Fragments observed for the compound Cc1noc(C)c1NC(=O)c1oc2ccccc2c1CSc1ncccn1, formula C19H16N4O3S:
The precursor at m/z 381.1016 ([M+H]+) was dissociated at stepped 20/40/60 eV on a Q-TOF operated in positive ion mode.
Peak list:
131.0496|4 [C9H7O+] / 140.0498|9 [C10H6N+] / 168.0448|22 / 182.0606|2 / 186.0555|100 / 210.0556|7 / 226.0871|3 / 228.0661|14 / 236.0583|3 [C14H8N2O2+] / 241.0436|7 [C13H9N2OS+] / 269.0384|13 [C14H9N2O2S+] / 269.0925|26 [C15H13N2O3+] / 381.1021|23 [C19H17N4O3S+]
Collision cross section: 191.5
